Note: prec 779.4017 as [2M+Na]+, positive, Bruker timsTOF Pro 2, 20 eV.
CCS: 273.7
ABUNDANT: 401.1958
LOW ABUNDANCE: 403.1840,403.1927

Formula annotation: C22H26N4O2
Q: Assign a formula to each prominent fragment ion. 401.1958 C22H26N4NaO2+
